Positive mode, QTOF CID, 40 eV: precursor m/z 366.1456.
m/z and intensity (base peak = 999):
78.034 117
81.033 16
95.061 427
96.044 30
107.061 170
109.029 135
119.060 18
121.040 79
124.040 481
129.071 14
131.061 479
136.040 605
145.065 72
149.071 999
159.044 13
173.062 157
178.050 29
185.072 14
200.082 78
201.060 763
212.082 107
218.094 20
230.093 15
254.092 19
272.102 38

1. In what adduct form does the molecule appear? [M+H]+
2. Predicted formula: C20H19N3O4
3. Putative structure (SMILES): C(=O)(NCCC(=O)Nc1ccccn1)c1occc1COc1ccccc1
4. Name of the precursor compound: 3-{[3-(phenoxymethyl)furan-2-yl]formamido}-N-(pyridin-2-yl)propanamide
